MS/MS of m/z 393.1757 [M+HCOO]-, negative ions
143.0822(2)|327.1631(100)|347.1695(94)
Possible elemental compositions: C15H23F3N4O2 (+0.5 ppm), C10H21FN10O3 (-2.1 ppm), C12H27F3N4O2S (-9.1 ppm); 42 CHNOPSFCl formulas within 10 ppm. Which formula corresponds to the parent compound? C15H23F3N4O2. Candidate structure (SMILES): Cc1nn(CC(F)(F)F)c(C)c1C(C)NC(=O)N1CCCC1CO. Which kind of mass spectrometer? Bruker timsTOF Pro 2. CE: 20 eV. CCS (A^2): 189.2.
